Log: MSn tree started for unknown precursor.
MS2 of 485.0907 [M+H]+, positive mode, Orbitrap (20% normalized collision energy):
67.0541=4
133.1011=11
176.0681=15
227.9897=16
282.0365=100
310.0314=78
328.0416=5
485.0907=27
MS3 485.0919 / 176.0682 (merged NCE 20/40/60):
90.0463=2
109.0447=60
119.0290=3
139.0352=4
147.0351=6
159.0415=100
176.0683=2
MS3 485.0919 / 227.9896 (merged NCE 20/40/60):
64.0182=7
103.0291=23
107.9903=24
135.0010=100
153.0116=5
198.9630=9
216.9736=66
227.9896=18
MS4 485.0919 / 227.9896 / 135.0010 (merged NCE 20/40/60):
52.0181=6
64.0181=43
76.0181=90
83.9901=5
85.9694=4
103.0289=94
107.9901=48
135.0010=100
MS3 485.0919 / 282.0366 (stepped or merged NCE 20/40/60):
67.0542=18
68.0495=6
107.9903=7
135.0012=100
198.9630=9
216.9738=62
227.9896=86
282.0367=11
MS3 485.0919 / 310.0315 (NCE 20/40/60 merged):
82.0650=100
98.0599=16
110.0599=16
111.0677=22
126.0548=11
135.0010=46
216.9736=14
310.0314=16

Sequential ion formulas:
C20H20F3N4O3S2+, minus C12H11N3O3S2 gives C8H9F3N+
C20H20F3N4O3S2+, minus C13H14F3NO gives C7H6N3O2S2+, minus CH3NO2S gives C6H3N2S+
C20H20F3N4O3S2+, minus C9H8F3NO gives C11H12N3O2S2+
C20H20F3N4O3S2+, minus C8H8F3N gives C12H12N3O3S2+
Empirical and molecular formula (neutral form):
C20H19F3N4O3S2
Structure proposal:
O=S(=O)(c1cccc2nsnc12)N1CCC(C(=O)NCc2cccc(C(F)(F)F)c2)CC1
